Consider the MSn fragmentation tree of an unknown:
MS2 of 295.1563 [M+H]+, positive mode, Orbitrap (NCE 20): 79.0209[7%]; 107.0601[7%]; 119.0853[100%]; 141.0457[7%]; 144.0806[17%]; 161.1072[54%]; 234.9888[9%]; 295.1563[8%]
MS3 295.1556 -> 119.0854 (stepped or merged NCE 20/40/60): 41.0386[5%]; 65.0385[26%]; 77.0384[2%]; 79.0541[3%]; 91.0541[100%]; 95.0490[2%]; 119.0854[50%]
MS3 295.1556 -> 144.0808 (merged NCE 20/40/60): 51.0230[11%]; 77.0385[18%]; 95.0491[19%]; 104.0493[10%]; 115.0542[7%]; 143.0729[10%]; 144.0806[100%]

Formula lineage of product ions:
C17H19N4O+ -(C8H8N4O)-> C9H11+
Molecular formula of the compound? C17H18N4O. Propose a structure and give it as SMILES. CC(c1cnccn1)c1nc(C(C)(C)c2ccccc2)no1.
